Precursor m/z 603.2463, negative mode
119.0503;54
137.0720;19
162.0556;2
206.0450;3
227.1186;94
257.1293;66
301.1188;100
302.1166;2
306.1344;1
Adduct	[2M-H]-
Formula	C16H18N2O4
Precursor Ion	C32H35N4O8-
Fragments	301.1188 C16H17N2O4-, 257.1293 C15H17N2O2-, 227.1186 C14H15N2O-
Smiles	COc1ccc(CNC(=O)C2(C#N)CCCC2)cc1C(=O)O
Instrument	Bruker timsTOF Pro 2
Collision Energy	40 eV
Ccs	235.5
